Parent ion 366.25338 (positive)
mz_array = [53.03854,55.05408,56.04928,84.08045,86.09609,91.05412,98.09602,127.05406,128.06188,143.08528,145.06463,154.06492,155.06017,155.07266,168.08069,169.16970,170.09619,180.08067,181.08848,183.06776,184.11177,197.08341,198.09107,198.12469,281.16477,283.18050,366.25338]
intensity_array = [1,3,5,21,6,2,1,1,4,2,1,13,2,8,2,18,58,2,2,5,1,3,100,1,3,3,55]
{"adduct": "[M+H]+", "neutral_mass": "365.2467", "formula": "C23H31N3O", "diagnostic_ions": "84.08045 = tetrahydropyridinium (piperidine type)", "name": "1-{[1,4'-BIPIPERIDIN]-1'-YL}-2-[1-(4-METHYLPHENYL)-1H-PYRROL-2-YL]ETHAN-1-ONE", "smiles": "Cc1ccc(-n2cccc2CC(=O)N2CCC(N3CCCCC3)CC2)cc1", "instrument": "Orbitrap ID-X, MSn scans merged into one pseudo-MS2", "collision_energy": "NCE 20/30/40/60 merged"}
